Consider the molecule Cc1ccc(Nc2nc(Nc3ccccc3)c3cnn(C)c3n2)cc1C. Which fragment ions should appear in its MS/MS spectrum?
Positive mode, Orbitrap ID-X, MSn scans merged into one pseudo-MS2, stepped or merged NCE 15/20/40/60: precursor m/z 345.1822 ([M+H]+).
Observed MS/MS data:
- 30-100%: 345.1821 [C20H21N6+]
- 5-30%: 77.0385 [C6H5+]	199.0979	224.0932 [C12H10N5+]	328.1558 [C20H18N5+]
- 0-5%: 94.0651 [C6H8N+]	95.0491	105.0698 [C8H9+]	106.0776 [C8H10+]	120.0808 [C8H10N+]	130.0652	252.1243 [C14H14N5+]
